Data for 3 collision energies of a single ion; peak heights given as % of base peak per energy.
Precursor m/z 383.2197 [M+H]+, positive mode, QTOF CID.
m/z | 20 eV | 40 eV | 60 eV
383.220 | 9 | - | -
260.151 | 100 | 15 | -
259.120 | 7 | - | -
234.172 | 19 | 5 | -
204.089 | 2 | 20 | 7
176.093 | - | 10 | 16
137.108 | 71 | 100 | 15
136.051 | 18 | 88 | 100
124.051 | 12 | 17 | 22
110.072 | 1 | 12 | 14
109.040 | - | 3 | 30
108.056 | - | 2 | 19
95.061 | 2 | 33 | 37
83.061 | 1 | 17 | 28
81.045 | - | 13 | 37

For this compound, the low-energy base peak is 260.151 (C13H18N5O+) and the high-energy base peak is 136.051 (C6H6N3O+).
1. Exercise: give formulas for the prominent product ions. 260.151 C13H18N5O+, 234.172 C12H20N5+, 204.089 C9H10N5O+, 176.093 C8H10N5+, 137.108 C8H13N2+, 136.051 C6H6N3O+, 124.051 C5H6N3O+, 110.072 C5H8N3+
2. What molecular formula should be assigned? C20H26N6O2
3. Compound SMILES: COc1ccccc1NC(=O)c1c(C)n[nH]c1NCc1ccnn1CC(C)C
